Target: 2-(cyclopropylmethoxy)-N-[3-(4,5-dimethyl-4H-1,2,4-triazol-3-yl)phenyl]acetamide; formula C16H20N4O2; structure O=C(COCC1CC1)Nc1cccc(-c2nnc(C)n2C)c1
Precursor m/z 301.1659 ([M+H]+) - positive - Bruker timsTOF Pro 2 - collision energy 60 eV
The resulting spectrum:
strong (>30%): 145.0762 160.0876 189.1134 201.1136
medium (5-30%): 77.0389 104.0500 119.0608 131.0612 133.0757 134.0712 143.0606 146.0715 161.0944 172.0865 173.0941 174.0891 187.0963 188.1041 199.0970 229.1064
